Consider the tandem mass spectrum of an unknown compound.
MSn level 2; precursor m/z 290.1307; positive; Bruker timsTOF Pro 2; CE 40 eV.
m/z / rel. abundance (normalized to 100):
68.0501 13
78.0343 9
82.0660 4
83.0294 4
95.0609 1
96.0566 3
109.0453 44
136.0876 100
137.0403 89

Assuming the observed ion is [M+H]+, M is 290.1307 - 1.0073 = 289.1234 Da.
25 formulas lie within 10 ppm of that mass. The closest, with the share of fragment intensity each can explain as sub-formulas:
C8H16FN9S +0.3 ppm, 100%
C12H17F2N3O3 -1.3 ppm, 100%
C15H16FN3O2 +2.7 ppm, 100%
C10H17ClFN7 +5.6 ppm, 100%
C10H14F3N7 -9.9 ppm, 100%
C15H16FN3O2 and C10H14F3N7 tie on the fragments. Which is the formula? C15H16FN3O2 (+2.7 ppm, RDBE 9).
Major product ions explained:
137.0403 C8H6FO+, loss of C7H11N3O
109.0453 C7H6F+, loss of C8H11N3O2; fluorobenzyl
Candidate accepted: Cc1nnc(COC(=O)c2ccc(F)c(C)c2)n1C1CC1, C15H16FN3O2.
Be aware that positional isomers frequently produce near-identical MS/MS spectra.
